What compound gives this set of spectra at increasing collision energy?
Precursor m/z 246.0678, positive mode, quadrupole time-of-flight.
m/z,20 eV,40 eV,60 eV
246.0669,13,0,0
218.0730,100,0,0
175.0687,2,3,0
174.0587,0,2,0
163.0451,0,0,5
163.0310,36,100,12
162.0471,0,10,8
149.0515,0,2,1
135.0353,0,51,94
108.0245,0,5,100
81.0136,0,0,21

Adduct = [M+H-CH3OH]+
Fragments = 218.0730 C11H9FN3O+, 163.0310 C8H4FN2O+, 135.0353 C7H4FN2+
Formula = C13H12FN3O3
Smiles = COC(=O)C1(NC(=O)c2cc(F)cc3[nH]cnc23)CC1
Name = methyl 1-(6-fluoro-1H-1,3-benzodiazole-4-amido)cyclopropane-1-carboxylate
